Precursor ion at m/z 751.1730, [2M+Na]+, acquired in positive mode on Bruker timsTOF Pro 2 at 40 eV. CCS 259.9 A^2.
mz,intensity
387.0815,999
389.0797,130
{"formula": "C17H20N2O3S2"}
